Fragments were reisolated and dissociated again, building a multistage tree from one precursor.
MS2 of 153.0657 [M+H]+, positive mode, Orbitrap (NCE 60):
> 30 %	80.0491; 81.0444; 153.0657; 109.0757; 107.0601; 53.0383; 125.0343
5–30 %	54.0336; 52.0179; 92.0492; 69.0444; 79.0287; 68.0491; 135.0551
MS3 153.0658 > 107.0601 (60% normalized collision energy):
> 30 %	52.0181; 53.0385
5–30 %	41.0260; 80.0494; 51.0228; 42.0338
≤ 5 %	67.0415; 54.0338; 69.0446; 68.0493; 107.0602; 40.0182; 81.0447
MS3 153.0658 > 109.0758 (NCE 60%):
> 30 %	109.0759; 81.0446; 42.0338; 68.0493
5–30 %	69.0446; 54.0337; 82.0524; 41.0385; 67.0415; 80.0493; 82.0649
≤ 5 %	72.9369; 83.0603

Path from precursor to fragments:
C7H9N2O2+ -(CH2O2)-> C6H7N2+
C7H9N2O2+ -(CO2)-> C6H9N2+
FORMULA: C7H8N2O2
SMILES: c12ncc(C(=O)O)n1CCC2
